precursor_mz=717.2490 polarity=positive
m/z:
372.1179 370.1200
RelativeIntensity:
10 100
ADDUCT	[2M+Na]+
NEUTRAL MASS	347.1304
FORMULA	C17H21N3O3S
INSTRUMENT	Bruker timsTOF Pro 2
COLLISION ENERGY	20 eV
CCS	253.7
